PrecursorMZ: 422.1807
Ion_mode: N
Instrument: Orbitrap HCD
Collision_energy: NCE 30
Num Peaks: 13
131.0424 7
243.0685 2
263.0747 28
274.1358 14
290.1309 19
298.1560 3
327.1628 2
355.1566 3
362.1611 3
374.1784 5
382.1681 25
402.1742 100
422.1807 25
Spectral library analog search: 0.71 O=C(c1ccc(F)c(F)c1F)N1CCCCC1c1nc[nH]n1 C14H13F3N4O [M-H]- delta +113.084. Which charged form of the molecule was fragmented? [M-H]-. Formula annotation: C20H24F3N5O2. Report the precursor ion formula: C20H23F3N5O2-. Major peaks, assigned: 402.1742 C20H22F2N5O2-; 382.1681 C20H21FN5O2-; 263.0747 C12H9F2N4O-. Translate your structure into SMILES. CC1CCCCN1CC(=O)Nc1ccc(F)c(NC(=O)c2cnn(C)c2C(F)F)c1.
